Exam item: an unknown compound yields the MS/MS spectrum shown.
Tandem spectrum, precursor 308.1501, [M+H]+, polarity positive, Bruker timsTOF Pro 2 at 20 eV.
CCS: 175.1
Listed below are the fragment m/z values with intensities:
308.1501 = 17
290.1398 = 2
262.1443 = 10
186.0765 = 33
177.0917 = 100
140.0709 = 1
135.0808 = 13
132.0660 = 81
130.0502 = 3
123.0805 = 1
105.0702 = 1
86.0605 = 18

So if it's [M+H]+, the molecule itself is 308.1501 - 1.0073 = 307.1428 Da.
Only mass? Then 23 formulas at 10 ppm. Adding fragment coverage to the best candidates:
C16H21NO5 +2.8 ppm, 100%
C10H22N5O4P +6.1 ppm, 95%
C9H18FN7O4 +7.8 ppm, 95%
Chosen: C16H21NO5. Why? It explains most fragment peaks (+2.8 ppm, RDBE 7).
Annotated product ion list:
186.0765 C8H12NO4+, loss of C8H10O
177.0917 C11H13O2+, loss of C5H9NO3
135.0808 C9H11O+, loss of C7H11NO4
132.0660 C5H10NO3+, loss of C11H12O2
86.0605 C4H8NO+, loss of C12H14O4
Explained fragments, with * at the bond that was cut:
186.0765 *CCC(=O)N1CCOCC1C(=O)O
177.0917 *C(=O)CCOc1cccc(C)c1C
135.0808 *COc1cccc(C)c1C
132.0660 *N1CCOCC1C(=O)O
Candidate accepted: Cc1cccc(OCCC(=O)N2CCOCC2C(=O)O)c1C, C16H21NO5.
